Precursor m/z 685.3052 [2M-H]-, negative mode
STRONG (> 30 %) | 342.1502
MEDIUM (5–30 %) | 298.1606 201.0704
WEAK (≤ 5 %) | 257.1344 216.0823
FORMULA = C15H25N3O4S
PRECURSOR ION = C30H49N6O8S2-
FRAGMENTS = 201.0704 C8H13N2O2S-
SMILES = CCCCn1cc(S(=O)(=O)N2CCCC(CC(=O)O)C2)c(C)n1
INSTRUMENT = Bruker timsTOF Pro 2
COLLISION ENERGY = 20/40/60 eV combined
CCS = 250.5
